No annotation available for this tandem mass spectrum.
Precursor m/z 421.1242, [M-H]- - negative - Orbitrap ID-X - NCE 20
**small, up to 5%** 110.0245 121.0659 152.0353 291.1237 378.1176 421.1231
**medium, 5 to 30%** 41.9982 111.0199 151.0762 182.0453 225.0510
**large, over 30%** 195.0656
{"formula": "C19H22N2O9", "smiles": "COc1cc(C)c(C(=O)OC2C(CO)OC(n3ccc(=O)[nH]c3=O)C2O)c(OC)c1", "name": "kipukasin D"}
